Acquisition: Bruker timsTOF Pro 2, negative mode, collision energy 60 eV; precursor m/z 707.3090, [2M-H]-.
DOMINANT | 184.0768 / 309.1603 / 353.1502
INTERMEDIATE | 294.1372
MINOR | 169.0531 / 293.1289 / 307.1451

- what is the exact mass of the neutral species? 354.1580
- What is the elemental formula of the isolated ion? C40H43N4O8-
- Peak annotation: 353.1502 C20H21N2O4-; 309.1603 C19H21N2O2-; 184.0768 C12H10NO-
- Give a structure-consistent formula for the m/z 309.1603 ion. C19H21N2O2-
- Write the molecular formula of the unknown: C20H22N2O4
- Calc. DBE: 11
- What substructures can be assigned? carboxylic acid; amide; methoxy; benzene ring; pyridine; piperidine
- SMILES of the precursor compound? COc1ccc(-c2cncc(C(=O)N3CCC(C(=O)O)CC3C)c2)cc1
